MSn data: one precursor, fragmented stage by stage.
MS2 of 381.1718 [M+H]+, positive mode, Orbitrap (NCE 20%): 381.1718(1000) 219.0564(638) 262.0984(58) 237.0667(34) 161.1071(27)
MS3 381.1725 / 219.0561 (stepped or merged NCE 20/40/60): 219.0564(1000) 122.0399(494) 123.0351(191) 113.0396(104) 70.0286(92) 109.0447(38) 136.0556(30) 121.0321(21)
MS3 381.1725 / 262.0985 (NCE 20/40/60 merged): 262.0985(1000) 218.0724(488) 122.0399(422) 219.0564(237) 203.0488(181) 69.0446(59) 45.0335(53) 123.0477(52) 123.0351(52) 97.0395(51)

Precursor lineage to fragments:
C21H22FN4O2+, minus C10H14N2 gives C11H8FN2O2+
C21H22FN4O2+, minus C8H9N gives C13H13FN3O2+
{"formula": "C21H21FN4O2", "smiles": "COc1cn(-c2ccc(F)cc2)nc1C(=O)N1CCN(c2ccccc2)CC1"}
